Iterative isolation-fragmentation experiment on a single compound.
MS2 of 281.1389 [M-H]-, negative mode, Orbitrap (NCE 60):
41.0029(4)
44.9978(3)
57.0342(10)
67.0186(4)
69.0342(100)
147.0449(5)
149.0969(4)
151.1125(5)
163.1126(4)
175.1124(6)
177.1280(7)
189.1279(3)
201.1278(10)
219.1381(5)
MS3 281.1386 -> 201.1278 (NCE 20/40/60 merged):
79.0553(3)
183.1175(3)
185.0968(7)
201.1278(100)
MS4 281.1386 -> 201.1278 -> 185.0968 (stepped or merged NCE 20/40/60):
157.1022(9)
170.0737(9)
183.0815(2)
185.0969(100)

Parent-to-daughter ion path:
C15H21O5- -(CH4O4)-> C14H17O- -(CH4)-> C13H13O-
Q: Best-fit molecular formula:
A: C15H22O5
Q: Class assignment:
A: Terpene lactones
Q: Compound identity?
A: Lactarolide a
Q: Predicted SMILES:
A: C1(O)C2=C(CC(C)(O)C3CC(C)(C)CC13)C(=O)OC2O
Q: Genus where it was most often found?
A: Lactarius
